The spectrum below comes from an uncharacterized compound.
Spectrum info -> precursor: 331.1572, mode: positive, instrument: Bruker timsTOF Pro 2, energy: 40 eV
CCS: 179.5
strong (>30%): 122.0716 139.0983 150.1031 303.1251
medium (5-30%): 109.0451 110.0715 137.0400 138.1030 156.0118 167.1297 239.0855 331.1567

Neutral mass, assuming [M+H]+: 331.1572 - 1.0073 = 330.1499 Da.
Of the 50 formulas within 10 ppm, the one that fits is C17H19FN4O2 (+2.2 ppm, RDBE 10).
Explained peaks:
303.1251 C15H16FN4O2+, loss of ethylene (C2H4)
167.1297 C8H15N4+, loss of C9H5FO2
150.1031 C8H12N3+, loss of C9H8FNO2
139.0983 C6H11N4+, loss of C11H9FO2
138.1030 C7H12N3+, loss of C10H8FNO2
122.0716 C6H8N3+, loss of C11H12FNO2
110.0715 C5H8N3+, loss of C12H12FNO2
On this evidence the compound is N-[(5-cyclobutyl-4-methyl-4H-1,2,4-triazol-3-yl)methyl]-7-fluoro-2,3-dihydro-1-benzofuran-2-carboxamide (C17H19FN4O2), SMILES Cn1c(CNC(=O)C2Cc3cccc(F)c3O2)nnc1C1CCC1.
Similar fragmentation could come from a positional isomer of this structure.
